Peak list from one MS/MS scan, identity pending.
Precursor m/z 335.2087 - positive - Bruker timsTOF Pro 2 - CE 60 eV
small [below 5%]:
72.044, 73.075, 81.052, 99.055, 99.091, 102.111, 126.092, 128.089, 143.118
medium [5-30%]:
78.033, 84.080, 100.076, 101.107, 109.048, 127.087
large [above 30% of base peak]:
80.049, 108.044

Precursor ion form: [M+H]+. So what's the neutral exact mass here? 334.2005. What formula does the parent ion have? C17H27N4O3+. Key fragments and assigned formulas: 108.044 C6H6NO+; 101.107 C5H13N2+; 80.049 C5H6N+. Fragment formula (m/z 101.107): C5H13N2+. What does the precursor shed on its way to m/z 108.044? C11H21N3O2. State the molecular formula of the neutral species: C17H26N4O3. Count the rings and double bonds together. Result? 7. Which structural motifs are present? amide, urea, pyridine. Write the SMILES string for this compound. CC(=O)N1CCCN(C(=O)NCc2cccnc2OC(C)C)CC1.
